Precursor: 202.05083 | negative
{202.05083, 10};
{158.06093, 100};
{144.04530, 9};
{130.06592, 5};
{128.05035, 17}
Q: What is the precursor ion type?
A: [M-H]-
Q: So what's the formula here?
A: C11H9NO3
Q: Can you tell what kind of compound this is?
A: Quinolines and derivatives / Quinoline carboxylic acids
Q: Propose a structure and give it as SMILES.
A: COc1ccc2nccc(C(=O)O)c2c1
Q: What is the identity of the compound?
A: Quininic acid
Q: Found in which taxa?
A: Abutilon theophrasti
Q: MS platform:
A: Orbitrap ID-X
Q: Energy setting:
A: 20% (normalized)
